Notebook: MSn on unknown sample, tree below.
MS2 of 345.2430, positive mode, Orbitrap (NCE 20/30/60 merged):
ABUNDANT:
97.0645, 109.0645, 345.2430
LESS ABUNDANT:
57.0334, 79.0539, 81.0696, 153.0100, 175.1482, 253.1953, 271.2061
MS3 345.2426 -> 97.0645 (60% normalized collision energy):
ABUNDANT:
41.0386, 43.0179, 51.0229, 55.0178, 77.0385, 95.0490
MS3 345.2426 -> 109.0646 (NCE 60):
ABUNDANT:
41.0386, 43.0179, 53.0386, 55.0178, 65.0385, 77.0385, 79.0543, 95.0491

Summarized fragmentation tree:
C22H33O3+ -(C16H24O2)-> C6H9O+
C22H33O3+ -(C15H24O2)-> C7H9O+
adduct	[M+H]+
formula	C22H32O3
class	Steroids and steroid derivatives / Steroid esters
name	testosterone propionate
smiles	CCC(=O)OC1CCC2C3CCC4=CC(=O)CCC4(C)C3CCC12C
